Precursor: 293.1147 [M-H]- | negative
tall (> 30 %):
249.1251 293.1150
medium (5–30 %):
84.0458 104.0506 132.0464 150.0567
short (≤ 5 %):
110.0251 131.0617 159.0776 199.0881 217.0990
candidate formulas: C14H24ClFOS (-0.2 ppm), C14H18N2O5 (+1.4 ppm), C17H23ClS (+3.7 ppm), C14H19ClN4O (-9.4 ppm), C18H18N2S (+9.9 ppm); 30 CHNOPSFCl formulas within 10 ppm
formula: C14H18N2O5
fragments: 249.1251 C13H17N2O3-; 132.0464 C8H6NO-; 104.0506 C7H6N-
rdbe: 7
smiles: COC1COCC1NC(=O)NCc1ccc(C(=O)O)cc1
instrument: Bruker timsTOF Pro 2
collision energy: 20/40/60 eV combined
ccs: 173.0
